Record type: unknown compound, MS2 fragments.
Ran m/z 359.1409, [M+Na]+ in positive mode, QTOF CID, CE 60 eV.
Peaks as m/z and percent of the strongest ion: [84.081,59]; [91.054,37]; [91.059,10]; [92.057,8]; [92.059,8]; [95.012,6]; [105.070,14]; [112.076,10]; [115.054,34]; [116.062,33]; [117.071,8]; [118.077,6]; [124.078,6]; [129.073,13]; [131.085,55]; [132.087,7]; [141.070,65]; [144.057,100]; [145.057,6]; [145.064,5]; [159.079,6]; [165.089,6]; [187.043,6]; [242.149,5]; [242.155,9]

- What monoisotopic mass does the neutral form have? 336.1508
- Parent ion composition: C17H24N2NaO3S+
- MS2 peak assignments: 144.057 C10H8O+, 141.070 C11H9+, 131.085 C10H11+, 91.054 C7H7+, 84.081 C5H10N+
- Can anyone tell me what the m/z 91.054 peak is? C7H7+
- To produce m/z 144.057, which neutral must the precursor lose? C7H16N2NaO2S
- List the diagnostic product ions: 91.054 = benzyl/tropylium
- Empirical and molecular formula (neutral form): C17H24N2O3S
- Number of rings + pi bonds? 7
- Substructures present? amide; sulfonamide; benzene ring; pyrrolidine
- Top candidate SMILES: CNS(=O)(=O)CC1CCCN1C(=O)C1CC1c1ccccc1C
